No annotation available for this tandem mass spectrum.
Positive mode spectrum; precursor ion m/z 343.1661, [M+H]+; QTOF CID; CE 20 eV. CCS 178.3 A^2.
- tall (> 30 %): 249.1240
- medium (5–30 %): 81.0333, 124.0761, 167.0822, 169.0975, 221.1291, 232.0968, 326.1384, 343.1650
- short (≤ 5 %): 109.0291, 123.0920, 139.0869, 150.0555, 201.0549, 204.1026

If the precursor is [M+H]+, then M = 343.1661 - 1.0073 = 342.1588 Da.
Got 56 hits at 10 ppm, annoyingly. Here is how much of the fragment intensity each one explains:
C12H22N8O2S +0.5 ppm, 100%
C19H22N2O4 +2.5 ppm, 100%
C9H20F2N8O4 +3.7 ppm, 92%
C14H23ClN6O2 +5.0 ppm, 100%
C13H23N6O3P +5.5 ppm, 98%
Result: C19H22N2O4 (+2.5 ppm, RDBE 10). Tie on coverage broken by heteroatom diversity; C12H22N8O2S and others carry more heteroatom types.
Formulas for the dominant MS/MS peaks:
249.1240 C13H17N2O3+, loss of C6H6O
221.1291 C12H17N2O2+, loss of C7H6O2
169.0975 C8H13N2O2+, loss of C11H10O2
167.0822 C8H11N2O2+, loss of C11H12O2
81.0333 C5H5O+, loss of C14H18N2O3
Substructure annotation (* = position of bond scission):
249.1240 *Cc1ccc(C(=O)N2CC(C(N)=O)CCC2C)o1
169.0975 *C(=O)N1CC(C(N)=O)CCC1C
167.0822 *C(=O)N1CC(C(N)=O)CCC1C
81.0333 *Cc1ccc(*)o1
Taken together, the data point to CC1CCC(C(N)=O)CN1C(=O)c1ccc(COc2ccccc2)o1 (C19H22N2O4).
